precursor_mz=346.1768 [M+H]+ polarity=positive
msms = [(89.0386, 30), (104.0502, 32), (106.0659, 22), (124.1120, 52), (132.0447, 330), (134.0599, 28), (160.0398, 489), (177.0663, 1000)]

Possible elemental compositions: C18H29ClFNS (+0.6 ppm), C18H23N3O4 (+1.9 ppm), C17H28ClNO4 (-3.4 ppm), C18H23F4NO (-5.9 ppm), C14H19N9O2 (+9.7 ppm); 47 CHNOPSFCl formulas within 10 ppm. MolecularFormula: C18H23N3O4. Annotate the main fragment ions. 177.0663 C9H9N2O2+, 160.0398 C9H6NO2+, 132.0447 C8H6NO+, 124.1120 C8H14N+, 104.0502 C7H6N+. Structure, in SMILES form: NC(=O)NCc1ccc(C(=O)N2C(C(=O)O)CC3CCCCC32)cc1. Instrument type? Bruker timsTOF Pro 2. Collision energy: 40 eV. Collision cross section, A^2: 176.6.
